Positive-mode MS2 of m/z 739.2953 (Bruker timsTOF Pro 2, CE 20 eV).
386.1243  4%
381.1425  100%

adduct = [2M+Na]+
formula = C19H22N2O5
fragments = 381.1425 C19H22N2NaO5+
